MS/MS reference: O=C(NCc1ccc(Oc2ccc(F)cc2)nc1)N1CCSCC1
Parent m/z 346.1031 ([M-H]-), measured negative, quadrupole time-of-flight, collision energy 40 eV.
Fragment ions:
m/z (Th), rel_int, label
102.0396, 100, C4H8NS-
111.0236, 15, 
111.0264, 25, 
188.0516, 29, C11H7FNO-
243.0587, 13, 
CCS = 189.3
